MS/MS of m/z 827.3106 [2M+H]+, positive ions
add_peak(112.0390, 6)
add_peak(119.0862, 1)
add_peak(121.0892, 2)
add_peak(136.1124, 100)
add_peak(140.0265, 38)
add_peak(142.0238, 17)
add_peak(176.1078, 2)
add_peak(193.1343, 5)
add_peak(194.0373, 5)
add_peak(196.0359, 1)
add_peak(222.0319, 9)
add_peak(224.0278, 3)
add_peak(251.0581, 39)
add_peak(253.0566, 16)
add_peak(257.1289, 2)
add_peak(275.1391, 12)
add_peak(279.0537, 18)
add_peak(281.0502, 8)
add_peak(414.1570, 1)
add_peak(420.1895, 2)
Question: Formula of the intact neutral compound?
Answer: C22H24ClN3O3
Question: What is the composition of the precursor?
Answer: C44H49Cl2N6O6+
Question: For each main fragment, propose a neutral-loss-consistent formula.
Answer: 251.0581 C12H12ClN2O2+; 140.0265 C7H7ClN+; 136.1124 C9H14N+
Question: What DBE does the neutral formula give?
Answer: 12
Question: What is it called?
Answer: 2-{[1-(2-chlorophenyl)-5-oxopyrrolidin-3-yl]formamido}-N-(2,4,6-trimethylphenyl)acetamide
Question: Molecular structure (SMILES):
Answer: Cc1cc(C)c(NC(=O)CNC(=O)C2CC(=O)N(c3ccccc3Cl)C2)c(C)c1
Question: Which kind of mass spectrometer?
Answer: Bruker timsTOF Pro 2
Question: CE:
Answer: 60 eV
Question: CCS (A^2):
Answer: 268.0
